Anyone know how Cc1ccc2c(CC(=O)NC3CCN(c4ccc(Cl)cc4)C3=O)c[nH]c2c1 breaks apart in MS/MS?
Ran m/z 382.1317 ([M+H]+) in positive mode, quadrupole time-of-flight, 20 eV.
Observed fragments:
144.081 | 1000
172.076 | 175
211.064 | 402
382.132 | 161
